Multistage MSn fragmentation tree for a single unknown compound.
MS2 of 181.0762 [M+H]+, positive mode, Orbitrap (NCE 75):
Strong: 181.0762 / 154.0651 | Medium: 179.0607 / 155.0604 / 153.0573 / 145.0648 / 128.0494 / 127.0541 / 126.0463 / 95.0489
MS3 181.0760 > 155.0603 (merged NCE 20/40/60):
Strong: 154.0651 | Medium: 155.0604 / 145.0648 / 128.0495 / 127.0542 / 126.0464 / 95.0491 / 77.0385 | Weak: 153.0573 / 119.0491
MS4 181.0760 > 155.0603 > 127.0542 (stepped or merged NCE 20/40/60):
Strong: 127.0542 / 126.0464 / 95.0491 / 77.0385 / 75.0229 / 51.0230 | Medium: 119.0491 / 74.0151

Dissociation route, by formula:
C12H9N2+ -(C2H2)-> C10H7N2+ -(N2)-> C10H7+
1. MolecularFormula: C12H8N2
2. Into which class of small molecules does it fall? Organoheterocyclic compounds / Phenanthrolines
3. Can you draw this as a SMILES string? n1cccc2ccc3cccnc3c12
4. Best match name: 1,10-phenanthroline
